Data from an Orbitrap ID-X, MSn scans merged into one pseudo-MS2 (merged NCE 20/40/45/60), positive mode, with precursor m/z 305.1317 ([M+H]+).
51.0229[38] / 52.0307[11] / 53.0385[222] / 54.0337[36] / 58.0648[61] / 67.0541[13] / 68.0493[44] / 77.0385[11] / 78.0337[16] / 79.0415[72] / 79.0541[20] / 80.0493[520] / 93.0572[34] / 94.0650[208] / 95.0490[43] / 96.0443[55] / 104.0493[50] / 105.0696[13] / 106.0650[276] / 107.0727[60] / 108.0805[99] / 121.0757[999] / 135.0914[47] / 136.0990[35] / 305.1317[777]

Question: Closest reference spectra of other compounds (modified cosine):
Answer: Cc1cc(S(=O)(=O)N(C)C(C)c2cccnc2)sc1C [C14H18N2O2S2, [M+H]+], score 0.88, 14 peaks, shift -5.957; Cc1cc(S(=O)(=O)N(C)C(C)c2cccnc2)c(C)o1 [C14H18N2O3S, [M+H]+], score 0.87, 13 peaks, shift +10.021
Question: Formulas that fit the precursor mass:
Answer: C16H20N2O2S (-0.4 ppm), C16H17F5 (-2.0 ppm), C13H18F2N2O4 (+3.2 ppm); 23 CHNOPSFCl formulas within 5 ppm
Question: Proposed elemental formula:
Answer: C16H20N2O2S
Question: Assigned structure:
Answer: Cc1ccc(C)c(S(=O)(=O)N(C)C(C)c2cccnc2)c1
